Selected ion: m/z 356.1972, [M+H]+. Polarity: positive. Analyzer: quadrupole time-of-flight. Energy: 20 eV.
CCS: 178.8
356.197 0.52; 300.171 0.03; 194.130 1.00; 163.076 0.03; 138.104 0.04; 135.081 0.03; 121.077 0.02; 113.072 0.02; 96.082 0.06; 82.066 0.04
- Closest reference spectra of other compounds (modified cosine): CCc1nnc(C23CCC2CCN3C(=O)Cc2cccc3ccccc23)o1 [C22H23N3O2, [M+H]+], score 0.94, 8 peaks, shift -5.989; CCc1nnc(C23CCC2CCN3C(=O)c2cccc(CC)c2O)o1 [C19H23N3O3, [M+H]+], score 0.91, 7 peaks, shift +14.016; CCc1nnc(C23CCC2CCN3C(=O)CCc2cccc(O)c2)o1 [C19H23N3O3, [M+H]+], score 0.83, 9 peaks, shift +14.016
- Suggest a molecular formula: C20H25N3O3
- Substructure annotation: amide; methoxy; benzene ring; pyrrolidine
- Annotated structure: CCc1nnc(C23CCC2CCN3C(=O)CCc2cccc(OC)c2)o1
